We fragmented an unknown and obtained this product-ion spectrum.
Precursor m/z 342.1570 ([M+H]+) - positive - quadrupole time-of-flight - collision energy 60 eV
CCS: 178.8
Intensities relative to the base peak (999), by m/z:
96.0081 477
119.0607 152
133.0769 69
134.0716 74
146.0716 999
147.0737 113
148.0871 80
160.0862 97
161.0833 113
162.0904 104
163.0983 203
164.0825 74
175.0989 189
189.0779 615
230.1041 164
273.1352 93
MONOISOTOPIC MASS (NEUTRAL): 341.1488
Give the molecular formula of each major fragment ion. 189.0779 C9H9N4O+; 146.0716 C8H8N3+; 96.0081 C4H2NO2+
Neutral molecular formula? C17H19N5O3
Report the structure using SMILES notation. Cc1c(C)n(CC2CCCO2)c2ncnc(NC(=O)c3cocn3)c12
